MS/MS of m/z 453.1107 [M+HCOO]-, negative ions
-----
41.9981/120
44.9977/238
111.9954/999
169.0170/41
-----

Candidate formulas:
C22H23ClF2OS (-0.3 ppm), C19H22Cl2N4O2 (+1.3 ppm), C10H20F3N6O6P (-2.2 ppm), C14H22Cl2F4N4O (+4.5 ppm); 103 CHNOPSFCl formulas within 5 ppm
What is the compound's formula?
C19H22Cl2N4O2
Label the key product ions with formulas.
169.0170 C7H6ClN2O-, 111.9954 C5H3ClN-, 41.9981 CNO-
Are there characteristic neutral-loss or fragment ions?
41.9981 = cyanate
Deduced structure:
CC(C)CC(CN(C)C(=O)c1ccncc1Cl)NC(=O)c1ccncc1Cl
Which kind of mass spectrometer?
Orbitrap ID-X
Collision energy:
60% (normalized)
